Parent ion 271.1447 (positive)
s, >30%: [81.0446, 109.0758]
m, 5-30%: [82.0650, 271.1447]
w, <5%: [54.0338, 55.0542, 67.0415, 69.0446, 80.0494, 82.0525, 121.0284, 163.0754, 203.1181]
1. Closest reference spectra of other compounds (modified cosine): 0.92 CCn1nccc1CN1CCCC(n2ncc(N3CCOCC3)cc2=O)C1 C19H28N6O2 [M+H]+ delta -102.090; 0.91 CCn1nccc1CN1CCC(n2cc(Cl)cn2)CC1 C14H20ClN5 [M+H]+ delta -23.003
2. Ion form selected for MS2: [M+H]+
3. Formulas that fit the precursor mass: C7H20FN6O2P (+1.8 ppm), C16H18N2O2 (+2.2 ppm), C14H23O3P (-3.9 ppm), C13H22ClF3 (+4.5 ppm), C15H23ClO2 (-4.6 ppm); 11 CHNOPSFCl formulas within 5 ppm
4. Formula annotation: C16H18N2O2
5. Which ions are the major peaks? 121.0284 C7H5O2+, 109.0758 C6H9N2+, 81.0446 C4H5N2+
6. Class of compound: Organic oxygen compounds > Organooxygen compounds > Carbonyl compounds
7. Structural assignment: O=C(c1ccc(OCCCc2cnc[nH]2)cc1)C1CC1
8. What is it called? ciproxifan
9. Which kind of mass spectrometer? Orbitrap ID-X
10. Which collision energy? stepped or merged NCE 20/30/60
